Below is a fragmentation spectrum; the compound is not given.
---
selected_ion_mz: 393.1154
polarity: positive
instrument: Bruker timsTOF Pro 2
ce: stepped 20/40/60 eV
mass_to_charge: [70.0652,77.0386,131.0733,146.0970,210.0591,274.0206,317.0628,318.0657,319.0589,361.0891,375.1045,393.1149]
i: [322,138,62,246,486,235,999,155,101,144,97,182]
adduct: [M+H]+
neutral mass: 392.1076
precursor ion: C15H25N2O6S2+
fragments: 361.0891 C14H21N2O5S2+, 317.0628 C12H17N2O4S2+, 274.0206 C10H12NO4S2+, 210.0591 C10H12NO2S+, 70.0652 C4H8N+
neutral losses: CH4O (methanol) to 361.0891
diagnostic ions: 77.0386 = phenyl; 70.0652 = pyrrolinium (proline/pyrrolidine immonium)
formula: C15H24N2O6S2
smiles: COCC(O)CN(C)S(=O)(=O)c1ccc(S(=O)(=O)N2CCCC2)cc1
